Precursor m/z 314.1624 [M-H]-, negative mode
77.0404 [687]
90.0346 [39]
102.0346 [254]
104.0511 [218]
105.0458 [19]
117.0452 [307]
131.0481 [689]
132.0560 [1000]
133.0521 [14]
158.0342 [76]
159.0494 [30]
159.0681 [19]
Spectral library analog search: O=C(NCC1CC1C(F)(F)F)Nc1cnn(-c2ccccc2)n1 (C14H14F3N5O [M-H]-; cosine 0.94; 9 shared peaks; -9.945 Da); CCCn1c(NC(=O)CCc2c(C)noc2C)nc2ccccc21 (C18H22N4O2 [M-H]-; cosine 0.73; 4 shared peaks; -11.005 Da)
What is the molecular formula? C16H21N5O2
Fragmentation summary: 77.0404 C6H5-
What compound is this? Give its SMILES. CC1(CNC(=O)Nc2cnn(-c3ccccc3)n2)CCCCO1
MS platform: Bruker timsTOF Pro 2
Which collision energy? 60 eV
CCS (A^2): 183.8
